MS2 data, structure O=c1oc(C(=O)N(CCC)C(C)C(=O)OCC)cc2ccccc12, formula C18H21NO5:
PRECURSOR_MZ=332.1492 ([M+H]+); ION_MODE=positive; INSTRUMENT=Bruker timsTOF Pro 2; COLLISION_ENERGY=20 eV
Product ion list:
#Peak m/z;Abund (%)
145.029;7
173.024;3
202.123;11
216.066;2
258.113;100
286.108;20
332.149;2
CCS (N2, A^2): 176.9
